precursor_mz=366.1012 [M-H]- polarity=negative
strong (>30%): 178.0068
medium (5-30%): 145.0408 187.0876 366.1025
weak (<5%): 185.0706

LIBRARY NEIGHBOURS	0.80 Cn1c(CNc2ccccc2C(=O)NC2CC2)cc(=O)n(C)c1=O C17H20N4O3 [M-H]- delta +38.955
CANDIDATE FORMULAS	C20H18ClN3O2 (-0.8 ppm), C18H14FN5O3 (+1.1 ppm), C11H20F3NO9 (-1.5 ppm), C12H25Cl2F2N3OS (+5.8 ppm), C10H21ClF3N5O2S (+7.7 ppm); 104 CHNOPSFCl formulas within 10 ppm
FORMULA	C20H18ClN3O2
GROUPS	amide, aniline nitrogen, benzene ring, aryl chloride
SMILES	C=CCNC(=O)c1ccccc1NCc1ncc(-c2ccccc2Cl)o1
NAME	2-({[5-(2-chlorophenyl)-1,3-oxazol-2-yl]methyl}amino)-N-(prop-2-en-1-yl)benzamide
INSTRUMENT	Bruker timsTOF Pro 2
COLLISION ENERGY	20 eV
CCS	186.7
